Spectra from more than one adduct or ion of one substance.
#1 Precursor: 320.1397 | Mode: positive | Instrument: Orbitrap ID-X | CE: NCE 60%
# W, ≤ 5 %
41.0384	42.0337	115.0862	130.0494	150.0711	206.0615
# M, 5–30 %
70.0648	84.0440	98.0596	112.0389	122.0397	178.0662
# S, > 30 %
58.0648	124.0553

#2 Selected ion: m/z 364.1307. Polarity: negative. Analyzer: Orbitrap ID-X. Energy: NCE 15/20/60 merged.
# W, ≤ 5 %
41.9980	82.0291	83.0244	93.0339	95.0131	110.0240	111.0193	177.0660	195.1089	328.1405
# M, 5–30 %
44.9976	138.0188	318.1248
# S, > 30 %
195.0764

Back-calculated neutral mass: 319.1324 from 320.1397 as [M+H]+; 319.1325 from 364.1307 as [M+HCOO]-.
Question: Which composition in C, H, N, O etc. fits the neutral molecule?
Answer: C16H18FN3O3
Question: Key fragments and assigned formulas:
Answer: from the [M+H]+ precursor, 178.0662 C10H9FNO+; 124.0553 C7H7FN+; 112.0389 C5H6NO2+; 70.0648 C4H8N+; 58.0648 C3H8N+
Question: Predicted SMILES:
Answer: O=C(NCC(=O)N1CCC1)C1CC(=O)N(c2ccc(F)cc2)C1
Question: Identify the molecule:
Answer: N-[2-(azetidin-1-yl)-2-oxoethyl]-1-(4-fluorophenyl)-5-oxopyrrolidine-3-carboxamide
